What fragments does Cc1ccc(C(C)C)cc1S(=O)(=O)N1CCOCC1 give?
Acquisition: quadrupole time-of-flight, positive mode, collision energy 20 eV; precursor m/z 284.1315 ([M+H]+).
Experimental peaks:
86.0602 166
105.0703 81
133.1017 999
161.1078 82
197.0639 150
284.1318 218
CCS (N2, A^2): 162.4
